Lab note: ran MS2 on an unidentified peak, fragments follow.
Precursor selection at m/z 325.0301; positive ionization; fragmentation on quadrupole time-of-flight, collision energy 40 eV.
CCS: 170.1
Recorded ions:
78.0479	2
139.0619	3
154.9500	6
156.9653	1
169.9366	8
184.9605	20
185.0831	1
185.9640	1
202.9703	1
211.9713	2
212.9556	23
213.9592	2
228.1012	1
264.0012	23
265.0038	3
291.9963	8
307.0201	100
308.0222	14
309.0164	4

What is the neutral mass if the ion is [M+H]+? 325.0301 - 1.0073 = 324.0228 Da.
Elemental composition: C12H13BrN4O2, +2.0 ppm, RDBE 8.
Diagnostic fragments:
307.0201 C12H12BrN4O+, loss of water (H2O)
291.9963 C11H9BrN4O+, loss of CH5O
212.9556 C8H6BrO2+, loss of C4H8N4
184.9605 C7H6BrO+, loss of C5H8N4O
154.9500 C6H4Br+, loss of C6H10N4O2
Identification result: 3-bromo-N-(1,5-dimethyl-1H-1,2,4-triazol-3-yl)-5-methoxybenzamide (C12H13BrN4O2) with SMILES COc1cc(Br)cc(C(=O)Nc2nc(C)n(C)n2)c1.
